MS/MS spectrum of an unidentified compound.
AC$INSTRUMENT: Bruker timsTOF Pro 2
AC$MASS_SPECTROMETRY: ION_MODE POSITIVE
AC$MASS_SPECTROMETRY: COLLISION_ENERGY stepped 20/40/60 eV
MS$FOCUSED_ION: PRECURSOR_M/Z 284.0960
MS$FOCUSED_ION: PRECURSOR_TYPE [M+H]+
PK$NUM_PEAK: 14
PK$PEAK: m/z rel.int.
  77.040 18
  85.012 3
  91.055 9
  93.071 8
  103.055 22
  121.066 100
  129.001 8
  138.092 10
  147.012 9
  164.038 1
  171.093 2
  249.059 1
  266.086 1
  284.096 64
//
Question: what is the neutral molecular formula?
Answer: C13H17NO4S
Question: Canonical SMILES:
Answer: O=C(NCCc1ccccc1O)C1CCS(=O)(=O)C1
